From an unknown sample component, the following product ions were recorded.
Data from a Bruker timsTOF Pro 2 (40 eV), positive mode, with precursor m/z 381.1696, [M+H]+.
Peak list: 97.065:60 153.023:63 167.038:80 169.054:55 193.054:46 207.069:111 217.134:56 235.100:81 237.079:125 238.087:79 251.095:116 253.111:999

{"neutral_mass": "380.1615", "precursor_ion": "C18H26ClN4O3+", "fragments": "253.111 C13H18ClN2O+; 251.095 C13H16ClN2O+; 237.079 C12H14ClN2O+; 235.100 C13H16ClN2+; 207.069 C11H12ClN2+; 167.038 C8H8ClN2+; 153.023 C7H6ClN2+; 97.065 C6H9O+", "formula": "C18H25ClN4O3", "smiles": "COCCc1noc(CNc2cc(Cl)ccc2N2CCC(CO)CC2)n1"}
